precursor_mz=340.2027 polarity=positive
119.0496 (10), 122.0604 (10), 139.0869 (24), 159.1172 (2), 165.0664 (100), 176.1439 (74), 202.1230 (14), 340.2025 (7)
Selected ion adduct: [M+H]+. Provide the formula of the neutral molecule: C20H25N3O2. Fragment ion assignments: 202.1230 C13H16NO+; 176.1439 C12H18N+; 165.0664 C8H9N2O2+; 139.0869 C7H11N2O+; 122.0604 C7H8NO+. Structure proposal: COc1cccc(CNC(=O)N2CCCCC2c2ccc(C)cc2)n1. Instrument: Bruker timsTOF Pro 2. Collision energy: 20 eV. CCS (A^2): 183.3.
